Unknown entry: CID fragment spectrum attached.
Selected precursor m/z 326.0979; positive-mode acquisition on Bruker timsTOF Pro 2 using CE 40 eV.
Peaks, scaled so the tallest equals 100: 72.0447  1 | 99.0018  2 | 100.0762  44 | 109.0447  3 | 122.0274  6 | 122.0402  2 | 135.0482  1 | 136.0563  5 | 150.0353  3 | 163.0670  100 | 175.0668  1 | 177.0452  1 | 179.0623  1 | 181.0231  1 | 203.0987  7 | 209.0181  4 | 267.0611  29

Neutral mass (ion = [M+H]+): 326.0979 - 1.0073 = 325.0906 Da.
Formula: C14H16FN3O3S, +3.0 ppm, RDBE 8 (one of 67 candidates at 10 ppm).
Key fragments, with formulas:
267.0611 C12H12FN2O2S+, loss of C2H5NO
209.0181 C9H6FN2OS+, loss of C5H11NO2
163.0670 C9H8FN2+, loss of C5H9NO3S
122.0274 C3H8NO2S+, loss of C11H9FN2O
109.0447 C7H6F+, loss of C7H11N3O3S; fluorobenzyl
100.0762 C5H10NO+, loss of C9H7FN2O2S
Proposed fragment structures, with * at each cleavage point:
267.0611 *CCCS(=O)(=O)c1nccn1-c1cccc(F)c1
163.0670 *c1nccn1-c1cccc(F)c1
122.0274 *NCCCS(*)(=O)=O
100.0762 *CCCNC(C)=O
ID: n1(-c2cccc(F)c2)ccnc1S(=O)(=O)CCCNC(C)=O  FORMULA: C14H16FN3O3S
